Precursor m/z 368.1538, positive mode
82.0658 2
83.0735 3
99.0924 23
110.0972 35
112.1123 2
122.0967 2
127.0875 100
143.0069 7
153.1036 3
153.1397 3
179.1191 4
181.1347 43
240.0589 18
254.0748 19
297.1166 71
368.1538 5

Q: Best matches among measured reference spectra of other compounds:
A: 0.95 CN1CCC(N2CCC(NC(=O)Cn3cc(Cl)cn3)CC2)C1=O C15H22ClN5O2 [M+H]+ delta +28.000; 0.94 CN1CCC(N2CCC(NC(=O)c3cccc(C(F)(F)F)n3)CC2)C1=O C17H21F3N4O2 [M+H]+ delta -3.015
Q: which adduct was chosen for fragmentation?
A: [M+H]+
Q: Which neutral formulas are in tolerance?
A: C15H26FNO6S (+0.1 ppm), C18H23ClFN3O2 (+0.7 ppm), C16H27F2NO2S2 (+3.8 ppm), C20H22N3O2P (+4.2 ppm), C19H26FNOS2 (+6.9 ppm); 74 CHNOPSFCl formulas within 10 ppm
Q: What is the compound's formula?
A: C18H23ClFN3O2
Q: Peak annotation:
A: 297.1166 C15H19ClFN2O+, 127.0875 C6H11N2O+, 110.0972 C7H12N+
Q: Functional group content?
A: amide; lactam; tertiary amine; benzene ring; piperidine; aryl fluoride; aryl chloride
Q: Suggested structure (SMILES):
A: CN1CCC(N2CCC(NC(=O)Cc3cccc(Cl)c3F)CC2)C1=O
Q: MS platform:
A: Bruker timsTOF Pro 2
Q: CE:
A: 40 eV
Q: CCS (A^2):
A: 185.4
